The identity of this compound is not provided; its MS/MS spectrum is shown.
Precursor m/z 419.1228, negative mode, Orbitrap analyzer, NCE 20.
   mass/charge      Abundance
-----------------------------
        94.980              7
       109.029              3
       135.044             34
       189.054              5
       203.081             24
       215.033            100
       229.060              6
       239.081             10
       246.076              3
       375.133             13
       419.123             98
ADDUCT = [M-H]-
FORMULA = C23H20N2O6
SMILES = Cc1c(CC(=O)NC(Cc2c[nH]c3ccccc23)C(=O)O)c(=O)oc2cc(O)ccc12
NAME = EiM07-20340
